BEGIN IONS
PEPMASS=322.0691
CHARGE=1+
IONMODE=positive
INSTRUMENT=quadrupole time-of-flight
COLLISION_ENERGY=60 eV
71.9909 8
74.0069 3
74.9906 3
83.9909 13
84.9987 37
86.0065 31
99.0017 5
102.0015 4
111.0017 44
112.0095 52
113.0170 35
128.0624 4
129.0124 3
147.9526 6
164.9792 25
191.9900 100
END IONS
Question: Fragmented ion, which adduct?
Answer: [M+H]+
Question: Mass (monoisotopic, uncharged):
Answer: 321.0606
Question: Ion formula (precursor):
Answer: C14H16N3O2S2+
Question: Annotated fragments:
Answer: 112.0095 C4H4N2S+, 111.0017 C4H3N2S+, 84.9987 C3H3NS+
Question: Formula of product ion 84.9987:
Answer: C3H3NS+
Question: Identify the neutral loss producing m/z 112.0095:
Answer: C10H12NO2S
Question: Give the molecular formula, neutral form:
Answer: C14H15N3O2S2
Question: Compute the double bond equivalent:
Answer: 9
Question: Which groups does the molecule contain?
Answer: aniline nitrogen, sulfonamide, benzene ring, thiazole
Question: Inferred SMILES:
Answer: n1cc(S(N)(=O)=O)sc1N1CC=C(c2ccccc2)CC1
